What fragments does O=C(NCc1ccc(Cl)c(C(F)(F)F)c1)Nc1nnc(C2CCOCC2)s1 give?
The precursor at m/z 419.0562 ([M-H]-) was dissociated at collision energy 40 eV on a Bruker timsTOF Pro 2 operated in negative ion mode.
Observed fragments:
Peak m/z	184.055	72.986
rel. int.	100	12
ann	C7H10N3OS-	-
CCS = 210.7
